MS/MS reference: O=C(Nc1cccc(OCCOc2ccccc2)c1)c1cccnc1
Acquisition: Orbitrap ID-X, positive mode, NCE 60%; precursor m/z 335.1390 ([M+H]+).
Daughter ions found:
mass/charge  int
78.0337      31
91.0541      23
93.0697      20
95.0490      24
96.0443      10
103.0541     11
105.0446     13
106.0286     100
